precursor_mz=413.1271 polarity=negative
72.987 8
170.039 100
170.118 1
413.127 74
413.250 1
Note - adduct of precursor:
[M-H]-
Uncharged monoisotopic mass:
414.1337
Assigned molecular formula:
C18H21F3N4O2S
Write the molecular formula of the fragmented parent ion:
C18H20F3N4O2S-
Fragment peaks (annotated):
170.039 C6H8N3OS-
Output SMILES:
CC(C)(CNC(=O)Nc1nnc(C2CCCO2)s1)c1ccc(C(F)(F)F)cc1
Instrument:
Bruker timsTOF Pro 2
Energy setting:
20/40/60 eV combined
CCS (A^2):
205.4
